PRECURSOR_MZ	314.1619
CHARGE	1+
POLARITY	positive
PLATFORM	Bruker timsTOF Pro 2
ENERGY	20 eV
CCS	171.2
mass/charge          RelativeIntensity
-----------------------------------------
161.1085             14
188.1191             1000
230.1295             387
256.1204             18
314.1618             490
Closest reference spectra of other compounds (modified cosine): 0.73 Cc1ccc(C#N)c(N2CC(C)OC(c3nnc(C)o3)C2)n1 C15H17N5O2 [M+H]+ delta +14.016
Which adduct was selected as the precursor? [M+H]+
Anyone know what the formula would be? C16H19N5O2
Give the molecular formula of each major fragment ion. 230.1295 C13H16N3O+, 188.1191 C11H14N3+
Structure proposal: Cc1cc(C)c(C#N)c(N2CC(C)OC(c3nnc(C)o3)C2)n1
